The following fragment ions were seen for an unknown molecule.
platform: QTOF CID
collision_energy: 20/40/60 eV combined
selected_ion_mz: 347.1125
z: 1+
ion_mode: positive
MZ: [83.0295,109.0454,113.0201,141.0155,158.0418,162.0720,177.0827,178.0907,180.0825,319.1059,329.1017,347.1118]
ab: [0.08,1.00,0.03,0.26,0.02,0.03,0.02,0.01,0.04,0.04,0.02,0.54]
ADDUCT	[M+H]+
FORMULA	C17H13F3N4O
SMILES	Cc1c(NC(=O)c2ccc(F)cc2F)nnn1Cc1ccccc1F
